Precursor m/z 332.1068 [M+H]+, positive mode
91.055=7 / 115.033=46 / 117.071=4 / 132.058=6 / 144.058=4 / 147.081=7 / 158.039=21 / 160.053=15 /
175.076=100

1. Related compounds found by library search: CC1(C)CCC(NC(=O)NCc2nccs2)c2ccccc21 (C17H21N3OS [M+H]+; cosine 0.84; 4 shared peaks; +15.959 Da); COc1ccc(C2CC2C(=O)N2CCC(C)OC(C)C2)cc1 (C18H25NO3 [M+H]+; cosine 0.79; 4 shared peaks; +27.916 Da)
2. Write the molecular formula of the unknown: C16H17N3O3S
3. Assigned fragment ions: 175.076 C11H11O2+; 158.039 C5H8N3OS+; 147.081 C10H11O+; 144.058 C5H10N3S+; 117.071 C9H9+; 115.033 C4H7N2S+; 91.055 C7H7+
4. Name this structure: 4-ethyl-N-[1-(7-methoxy-1-benzofuran-2-yl)ethyl]-1,2,3-thiadiazole-5-carboxamide
5. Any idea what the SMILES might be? CCc1nnsc1C(=O)NC(C)c1cc2cccc(OC)c2o1
6. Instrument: Bruker timsTOF Pro 2
7. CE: 40 eV
8. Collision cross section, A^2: 176.2
